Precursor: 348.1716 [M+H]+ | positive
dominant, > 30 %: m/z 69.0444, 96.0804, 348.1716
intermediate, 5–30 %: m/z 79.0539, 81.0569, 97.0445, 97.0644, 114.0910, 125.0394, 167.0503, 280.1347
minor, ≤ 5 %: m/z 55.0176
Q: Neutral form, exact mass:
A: 347.1645
Q: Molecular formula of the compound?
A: C18H22FN3O3
Q: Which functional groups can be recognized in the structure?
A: amide; alcohol; benzene ring; imidazole; aryl fluoride
Q: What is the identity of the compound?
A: rac-3-(2-fluorophenoxy)-N-[(1R,2R)-2-hydroxy-4-[(1H-imidazol-1-yl)methyl]cyclopentyl]propanamide
Q: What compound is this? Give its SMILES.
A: O=C(CCOc1ccccc1F)NC1CC(Cn2ccnc2)CC1O
Q: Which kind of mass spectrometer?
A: Orbitrap ID-X
Q: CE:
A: NCE 20/30/45/60 merged
